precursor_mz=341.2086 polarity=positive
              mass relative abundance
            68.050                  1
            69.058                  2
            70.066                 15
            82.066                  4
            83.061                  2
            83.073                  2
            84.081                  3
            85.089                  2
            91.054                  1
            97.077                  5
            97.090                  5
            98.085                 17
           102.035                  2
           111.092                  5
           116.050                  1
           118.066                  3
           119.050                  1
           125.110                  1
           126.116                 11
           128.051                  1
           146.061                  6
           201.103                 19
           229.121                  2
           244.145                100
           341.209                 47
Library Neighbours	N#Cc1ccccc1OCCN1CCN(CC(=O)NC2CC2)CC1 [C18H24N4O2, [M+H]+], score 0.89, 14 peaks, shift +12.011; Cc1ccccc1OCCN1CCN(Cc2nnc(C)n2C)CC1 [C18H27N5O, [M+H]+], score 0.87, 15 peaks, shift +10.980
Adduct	[M+H]+
Formula	C18H24N6O
Smiles	Cc1nnc(CN2CCN(CCOc3ccc(C#N)cc3)CC2)n1C
Instrument	Bruker timsTOF Pro 2
Collision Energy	stepped 20/40/60 eV
Ccs	183.2
